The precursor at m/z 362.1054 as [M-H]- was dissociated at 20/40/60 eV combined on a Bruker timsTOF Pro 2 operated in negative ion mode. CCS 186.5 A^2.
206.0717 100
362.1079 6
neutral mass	363.1132
formula	C19H14FN5O2
rdbe	15
smiles	c1cccc(-n2c(NC(=O)c3cc(OC)ncn3)nc3ccccc32)c1F
